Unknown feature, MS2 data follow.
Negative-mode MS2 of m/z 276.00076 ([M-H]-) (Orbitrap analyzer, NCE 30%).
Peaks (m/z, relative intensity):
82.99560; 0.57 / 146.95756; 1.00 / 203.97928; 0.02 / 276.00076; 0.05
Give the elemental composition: C9H11NO5S2
Enter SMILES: O=C(O)C1CC(O)CN1S(=O)(=O)c1cccs1
Which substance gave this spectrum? 4-hydroxy-1-(2-thienylsulfonyl)-2-pyrrolidinecarboxylic acid
